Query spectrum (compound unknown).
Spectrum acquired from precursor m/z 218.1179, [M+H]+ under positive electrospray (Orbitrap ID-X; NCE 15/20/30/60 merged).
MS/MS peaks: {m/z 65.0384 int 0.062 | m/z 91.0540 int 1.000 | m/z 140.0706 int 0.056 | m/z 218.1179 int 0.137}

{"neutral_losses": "C6H6 (benzene) to 140.0706", "formula": "C13H15NO2", "smiles": "CC(=O)C1CCC(=O)N1Cc1ccccc1", "name": "5-acetyl-1-benzylpyrrolidin-2-one"}
